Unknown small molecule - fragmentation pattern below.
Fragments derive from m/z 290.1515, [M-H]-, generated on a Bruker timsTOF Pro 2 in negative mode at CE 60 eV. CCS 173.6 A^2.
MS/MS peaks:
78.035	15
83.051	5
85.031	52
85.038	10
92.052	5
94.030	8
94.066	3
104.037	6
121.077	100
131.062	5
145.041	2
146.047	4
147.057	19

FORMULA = C15H21N3O3
GROUPS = urea, pyridine, morpholine
SMILES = O=C(Nc1ccc(C)nc1C)N1CCOC2(CCOC2)C1
